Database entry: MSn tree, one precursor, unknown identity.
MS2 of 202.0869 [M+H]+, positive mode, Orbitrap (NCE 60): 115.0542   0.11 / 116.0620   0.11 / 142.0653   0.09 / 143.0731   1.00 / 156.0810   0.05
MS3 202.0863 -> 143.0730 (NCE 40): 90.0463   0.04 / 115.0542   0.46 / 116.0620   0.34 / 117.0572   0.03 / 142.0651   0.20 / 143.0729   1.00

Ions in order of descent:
C12H12NO2+ -(C2H3O2)-> C10H9N+
Deduce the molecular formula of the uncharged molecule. C12H11NO2
Suggested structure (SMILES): O=C(O)CCc1cncc2ccccc12
Compound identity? 3-(isoquinolin-4-yl)propanoic acid
